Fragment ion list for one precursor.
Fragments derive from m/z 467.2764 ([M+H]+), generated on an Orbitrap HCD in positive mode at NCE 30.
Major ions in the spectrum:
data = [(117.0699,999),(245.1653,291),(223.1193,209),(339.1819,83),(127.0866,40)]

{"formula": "C25H34N6O3", "groups": "amide, tertiary amine, aniline nitrogen, carbamate, benzene ring, piperazine, pyrimidine", "smiles": "CC(=O)N1CCN(Cc2ccc(C(C)Nc3nccc(N4C(=O)OCC4C(C)C)n3)cc2)CC1", "name": "Mutant IDH1 inhibitor"}
